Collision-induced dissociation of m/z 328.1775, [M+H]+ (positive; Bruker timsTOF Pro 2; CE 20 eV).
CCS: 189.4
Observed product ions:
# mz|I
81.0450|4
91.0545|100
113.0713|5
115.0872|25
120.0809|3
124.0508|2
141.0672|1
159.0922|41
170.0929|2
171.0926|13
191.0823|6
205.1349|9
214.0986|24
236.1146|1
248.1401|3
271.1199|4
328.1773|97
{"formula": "C17H21N5O2", "smiles": "CCN1CN(C(=O)NCc2ccc(Cn3ccnc3)cc2)CC1=O", "name": "3-ethyl-N-({4-[(1H-imidazol-1-yl)methyl]phenyl}methyl)-4-oxoimidazolidine-1-carboxamide"}
